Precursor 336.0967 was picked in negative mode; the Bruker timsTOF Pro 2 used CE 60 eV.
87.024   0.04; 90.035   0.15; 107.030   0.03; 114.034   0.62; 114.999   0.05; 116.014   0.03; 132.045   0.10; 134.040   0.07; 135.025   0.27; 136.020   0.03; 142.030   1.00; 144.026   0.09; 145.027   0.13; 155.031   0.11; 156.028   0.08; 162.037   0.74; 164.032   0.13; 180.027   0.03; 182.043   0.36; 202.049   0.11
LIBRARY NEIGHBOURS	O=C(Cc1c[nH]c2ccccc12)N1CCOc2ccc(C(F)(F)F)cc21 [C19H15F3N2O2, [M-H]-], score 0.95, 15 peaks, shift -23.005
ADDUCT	[M-H]-
CANDIDATE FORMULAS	C16H14F3N3O2 (+0.5 ppm), C8H21F2N5O3S2 (-4.2 ppm), C11H23ClF2NO4P (+5.5 ppm); 72 CHNOPSFCl formulas within 10 ppm
FORMULA	C16H14F3N3O2
FRAGMENTS	162.037 C9H5FNO-, 142.030 C9H4NO-, 135.025 C8H4FO-, 114.034 C8H4N-, 90.035 C6H4N-
SMILES	CC(C(=O)N1CCOc2ccc(C(F)(F)F)cc21)c1cncnc1
